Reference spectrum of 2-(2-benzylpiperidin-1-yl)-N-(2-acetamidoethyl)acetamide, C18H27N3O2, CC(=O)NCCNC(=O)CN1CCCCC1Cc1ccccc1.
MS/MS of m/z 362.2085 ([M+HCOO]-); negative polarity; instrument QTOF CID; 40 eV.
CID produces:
BIG PEAKS (over 30%)	316.202 274.191
MID-SIZE PEAKS (5 to 30%)	231.152
